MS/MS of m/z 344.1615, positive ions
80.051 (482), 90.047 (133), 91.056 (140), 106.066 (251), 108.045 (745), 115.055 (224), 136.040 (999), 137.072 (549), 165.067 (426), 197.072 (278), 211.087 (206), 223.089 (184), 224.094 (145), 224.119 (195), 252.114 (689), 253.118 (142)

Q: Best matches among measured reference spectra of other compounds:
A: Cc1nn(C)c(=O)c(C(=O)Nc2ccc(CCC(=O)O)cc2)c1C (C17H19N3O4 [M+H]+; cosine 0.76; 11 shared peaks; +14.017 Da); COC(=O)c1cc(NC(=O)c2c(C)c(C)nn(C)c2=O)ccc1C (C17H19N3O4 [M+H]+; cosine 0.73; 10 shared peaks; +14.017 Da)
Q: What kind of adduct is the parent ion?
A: [M+H]+
Q: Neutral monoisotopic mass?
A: 343.1532
Q: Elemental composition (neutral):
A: C18H21N3O4
Q: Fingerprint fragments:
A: 91.056 = benzyl/tropylium
Q: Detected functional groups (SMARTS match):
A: carboxylic acid, amide, benzene ring
Q: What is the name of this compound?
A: 2-methyl-3-[4-(2,5,6-trimethyl-3-oxo-2,3-dihydropyridazine-4-amido)phenyl]propanoic acid
Q: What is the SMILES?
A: O=C(Nc1ccc(CC(C)C(=O)O)cc1)c1c(C)c(C)nn(C)c1=O
Q: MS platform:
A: Bruker timsTOF Pro 2
Q: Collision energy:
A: 60 eV
Q: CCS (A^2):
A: 182.1
